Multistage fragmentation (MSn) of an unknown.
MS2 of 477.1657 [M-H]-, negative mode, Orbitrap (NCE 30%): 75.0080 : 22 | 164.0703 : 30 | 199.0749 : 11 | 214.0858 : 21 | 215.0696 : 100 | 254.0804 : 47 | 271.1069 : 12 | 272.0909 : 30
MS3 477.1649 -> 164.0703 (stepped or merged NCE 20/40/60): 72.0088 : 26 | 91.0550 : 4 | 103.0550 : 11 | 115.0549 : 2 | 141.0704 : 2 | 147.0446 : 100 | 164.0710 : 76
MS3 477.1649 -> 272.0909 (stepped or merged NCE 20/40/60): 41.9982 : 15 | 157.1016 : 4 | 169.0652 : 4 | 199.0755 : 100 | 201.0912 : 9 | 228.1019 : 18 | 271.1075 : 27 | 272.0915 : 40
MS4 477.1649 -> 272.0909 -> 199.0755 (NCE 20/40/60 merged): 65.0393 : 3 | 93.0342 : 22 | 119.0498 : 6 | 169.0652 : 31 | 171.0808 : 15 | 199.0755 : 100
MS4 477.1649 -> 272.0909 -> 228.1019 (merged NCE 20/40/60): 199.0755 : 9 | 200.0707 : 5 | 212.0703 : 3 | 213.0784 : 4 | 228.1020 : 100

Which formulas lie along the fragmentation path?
C26H25N2O7- -(C11H11NO3)-> C15H14NO4- -(C2H3NO2)-> C13H11O2-
C26H25N2O7- -(C11H11NO3)-> C15H14NO4- -(CO2)-> C14H14NO2-
Formula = C26H26N2O7
Class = Carboxylic acids and derivatives
Smiles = O=C(COc1ccc2c3c(c(=O)oc2c1)CCCC3)NCC(=O)NC(Cc1ccccc1)C(=O)O
Name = EiM07-17378
